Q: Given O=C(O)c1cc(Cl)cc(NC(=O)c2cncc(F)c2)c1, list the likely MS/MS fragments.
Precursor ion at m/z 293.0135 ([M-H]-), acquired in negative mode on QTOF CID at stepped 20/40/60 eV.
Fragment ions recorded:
76.019=0.04 C5H2N-; 89.026=0.22; 96.024=0.23 C5H3FN-; 151.992=0.04; 213.047=0.71 C12H6FN2O-; 214.043=0.05; 249.023=0.18 C12H7ClFN2O-; 293.014=1.00 C13H7ClFN2O3-
Ion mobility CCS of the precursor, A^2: 167.5
